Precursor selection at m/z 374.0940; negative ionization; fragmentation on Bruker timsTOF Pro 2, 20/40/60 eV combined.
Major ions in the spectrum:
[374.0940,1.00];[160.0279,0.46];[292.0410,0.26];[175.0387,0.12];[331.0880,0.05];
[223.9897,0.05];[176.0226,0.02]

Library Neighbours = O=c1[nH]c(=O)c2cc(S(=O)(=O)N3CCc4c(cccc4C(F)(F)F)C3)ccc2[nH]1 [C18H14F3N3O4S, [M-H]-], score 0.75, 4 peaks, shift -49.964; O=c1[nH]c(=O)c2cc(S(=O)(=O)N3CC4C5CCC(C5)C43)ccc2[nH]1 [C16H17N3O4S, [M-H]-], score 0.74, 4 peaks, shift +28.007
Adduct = [M-H]-
Formula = C16H17N5O4S
Fragments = 292.0410 C12H10N3O4S-
Smiles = Cn1ccnc1C(NS(=O)(=O)c1ccc2[nH]c(=O)[nH]c(=O)c2c1)C1CC1
